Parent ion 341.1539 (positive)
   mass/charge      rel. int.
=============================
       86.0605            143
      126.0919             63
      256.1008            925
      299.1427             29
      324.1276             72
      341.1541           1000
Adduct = [M+H]+
Formula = C16H24N2O4S
Smiles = c1(OCCN2CCNC(=O)CC2(C)C)cccc(S(C)(=O)=O)c1
Instrument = Bruker timsTOF Pro 2
Collision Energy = 20 eV
Ccs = 166.6
